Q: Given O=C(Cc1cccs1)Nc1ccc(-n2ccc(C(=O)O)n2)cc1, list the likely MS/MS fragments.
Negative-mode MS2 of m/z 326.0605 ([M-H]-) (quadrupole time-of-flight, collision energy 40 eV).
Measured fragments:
peak|m/z|intensité|attribution
1|184.0516|100|C10H6N3O-
2|157.0643|75|
3|158.0726|21|C9H8N3-
4|157.0416|17|C9H5N2O-
5|106.0546|12|
6|133.0399|12|
7|231.0630|9|
8|96.0038|8|C5H4S-
